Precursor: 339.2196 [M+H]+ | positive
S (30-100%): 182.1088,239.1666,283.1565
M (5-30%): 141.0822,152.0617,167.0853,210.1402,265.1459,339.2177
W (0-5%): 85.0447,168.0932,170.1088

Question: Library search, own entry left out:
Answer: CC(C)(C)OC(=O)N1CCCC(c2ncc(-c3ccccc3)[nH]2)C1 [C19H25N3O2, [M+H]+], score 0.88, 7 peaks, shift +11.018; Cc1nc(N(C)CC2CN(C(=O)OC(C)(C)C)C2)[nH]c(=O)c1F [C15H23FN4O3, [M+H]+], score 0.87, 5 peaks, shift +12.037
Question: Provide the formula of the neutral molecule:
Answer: C17H27FN4O2
Question: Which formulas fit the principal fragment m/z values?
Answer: 283.1565 C13H20FN4O2+; 239.1666 C12H20FN4+; 182.1088 C9H13FN3+
Question: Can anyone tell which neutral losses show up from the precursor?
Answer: C4H8 (butene) to 283.1565; C5H8O2 (a Boc group, as isobutene + CO2) to 239.1666
Question: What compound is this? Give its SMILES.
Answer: CC(C)c1ncnc(N(C)CC2CN(C(=O)OC(C)(C)C)C2)c1F
Question: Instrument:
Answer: Orbitrap ID-X, MSn scans merged into one pseudo-MS2
Question: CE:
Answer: merged NCE 15/20/30/40/60
